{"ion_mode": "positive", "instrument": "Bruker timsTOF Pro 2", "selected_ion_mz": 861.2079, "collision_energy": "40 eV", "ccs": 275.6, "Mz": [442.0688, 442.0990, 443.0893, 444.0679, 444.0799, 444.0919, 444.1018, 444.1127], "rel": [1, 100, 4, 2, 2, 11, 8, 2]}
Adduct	[2M+Na]+
Formula	C18H21N5O3S2
